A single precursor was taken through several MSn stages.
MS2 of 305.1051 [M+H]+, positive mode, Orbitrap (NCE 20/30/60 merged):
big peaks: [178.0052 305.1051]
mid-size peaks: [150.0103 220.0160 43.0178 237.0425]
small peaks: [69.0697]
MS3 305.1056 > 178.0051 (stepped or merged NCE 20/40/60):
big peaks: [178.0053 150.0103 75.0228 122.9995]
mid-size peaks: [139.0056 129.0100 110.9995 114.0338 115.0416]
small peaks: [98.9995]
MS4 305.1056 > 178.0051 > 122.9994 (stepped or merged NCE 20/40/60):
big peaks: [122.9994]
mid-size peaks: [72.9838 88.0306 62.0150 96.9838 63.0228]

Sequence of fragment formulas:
C16H18ClN2O2+ -(C7H13NO)-> C9H5ClNO+ -(C2HNO)-> C7H4Cl+
1. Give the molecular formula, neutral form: C16H17ClN2O2
2. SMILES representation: Cc1onc(-c2ccccc2Cl)c1C(=O)NC1CCCC1
